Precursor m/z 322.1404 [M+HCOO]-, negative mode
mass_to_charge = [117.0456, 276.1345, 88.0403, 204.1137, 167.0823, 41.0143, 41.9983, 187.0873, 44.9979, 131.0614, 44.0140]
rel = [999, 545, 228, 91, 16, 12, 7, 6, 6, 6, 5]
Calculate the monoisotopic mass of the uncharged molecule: 277.1426. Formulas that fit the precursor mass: C9H20ClN7O (+1.5 ppm), C14H19N3O3 (-1.6 ppm), C14H22ClF2N (+4.7 ppm); 6 CHNOPSFCl formulas within 5 ppm. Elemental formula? C14H19N3O3. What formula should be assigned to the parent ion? C15H20N3O5-. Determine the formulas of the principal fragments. 276.1345 C14H18N3O3-; 204.1137 C11H14N3O-; 117.0456 C7H5N2-; 88.0403 C3H6NO2-. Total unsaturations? 7. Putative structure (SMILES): CC(O)C(=O)NC(C)(CO)Cn1cnc2ccccc21. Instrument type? Orbitrap ID-X, MSn scans merged into one pseudo-MS2. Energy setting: stepped or merged NCE 15/20/40/60.
